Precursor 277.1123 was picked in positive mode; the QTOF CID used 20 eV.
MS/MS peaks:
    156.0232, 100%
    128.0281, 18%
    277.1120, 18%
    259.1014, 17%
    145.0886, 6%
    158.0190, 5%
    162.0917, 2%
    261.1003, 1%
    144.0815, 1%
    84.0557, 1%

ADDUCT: [M+H]+
FORMULA: C13H16N4OS
SMILES: Cc1cccc(NC(=O)CSc2ncnn2C)c1C
NAME: N-(2,3-dimethylphenyl)-2-[(1-methyl-1H-1,2,4-triazol-5-yl)sulfanyl]acetamide
